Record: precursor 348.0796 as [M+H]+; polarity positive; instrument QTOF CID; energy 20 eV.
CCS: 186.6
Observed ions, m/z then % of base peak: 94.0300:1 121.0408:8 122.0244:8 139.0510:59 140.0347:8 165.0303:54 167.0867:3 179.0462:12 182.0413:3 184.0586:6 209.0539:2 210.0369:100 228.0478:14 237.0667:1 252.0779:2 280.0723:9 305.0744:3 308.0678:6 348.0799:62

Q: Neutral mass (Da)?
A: 347.0718
Q: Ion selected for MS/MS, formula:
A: C16H12F2N3O4+
Q: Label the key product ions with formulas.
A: 308.0678 C16H10N3O4+, 210.0369 C10H6F2NO2+, 184.0586 C9H8F2NO+
Q: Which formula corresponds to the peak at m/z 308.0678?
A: C16H10N3O4+
Q: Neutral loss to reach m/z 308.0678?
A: F2H2
Q: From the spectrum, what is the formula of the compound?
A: C16H11F2N3O4
Q: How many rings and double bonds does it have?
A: 12
Q: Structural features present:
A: amide; benzene ring; pyridine
Q: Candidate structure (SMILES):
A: O=C(Nc1cc(-c2ccc(OC(F)F)cc2)no1)c1cc[nH]c(=O)c1
